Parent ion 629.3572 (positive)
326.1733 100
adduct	[2M+Na]+
formula	C18H25NO3
instrument	Bruker timsTOF Pro 2
collision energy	40 eV
ccs	251.8
